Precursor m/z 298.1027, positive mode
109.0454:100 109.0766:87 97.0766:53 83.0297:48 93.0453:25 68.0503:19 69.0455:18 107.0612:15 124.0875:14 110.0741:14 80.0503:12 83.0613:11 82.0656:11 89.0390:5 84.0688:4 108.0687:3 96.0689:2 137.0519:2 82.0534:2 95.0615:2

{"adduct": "[M+H]+", "formula": "C13H16FN3O2S", "fragments": "109.0766 C6H9N2+, 109.0454 C7H6F+, 97.0766 C5H9N2+, 89.0390 C7H5+, 83.0613 C4H7N2+", "smiles": "Cc1ccc(S(=O)(=O)NCc2c(C)n[nH]c2C)cc1F", "name": "N-[(3,5-dimethyl-1H-pyrazol-4-yl)methyl]-3-fluoro-4-methylbenzene-1-sulfonamide", "instrument": "Bruker timsTOF Pro 2", "collision_energy": "60 eV", "ccs": "170.0"}
